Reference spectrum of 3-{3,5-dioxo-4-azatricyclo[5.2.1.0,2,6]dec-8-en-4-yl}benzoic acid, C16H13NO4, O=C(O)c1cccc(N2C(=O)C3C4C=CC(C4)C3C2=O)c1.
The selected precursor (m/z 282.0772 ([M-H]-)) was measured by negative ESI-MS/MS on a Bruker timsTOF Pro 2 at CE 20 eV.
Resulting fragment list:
MZ: 96.0093 162.0559 172.0405 216.0303 238.0878 282.0780
Relative: 4 20 14 100 19 41
label: [C4H2NO2-] [C9H8NO2-] [C10H6NO2-] [C11H6NO4-] [C15H12NO2-] [C16H12NO4-]
